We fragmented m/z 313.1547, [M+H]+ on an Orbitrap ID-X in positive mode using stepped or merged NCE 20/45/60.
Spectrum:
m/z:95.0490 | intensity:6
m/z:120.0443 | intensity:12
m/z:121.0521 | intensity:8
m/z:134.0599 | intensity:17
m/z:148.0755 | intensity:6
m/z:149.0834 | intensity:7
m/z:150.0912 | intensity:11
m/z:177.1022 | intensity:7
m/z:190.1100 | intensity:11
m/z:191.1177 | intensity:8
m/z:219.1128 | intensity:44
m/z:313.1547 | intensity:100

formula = C18H20N2O3
smiles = COc1ccccc1N1CCN(C(=O)Oc2ccccc2)CC1
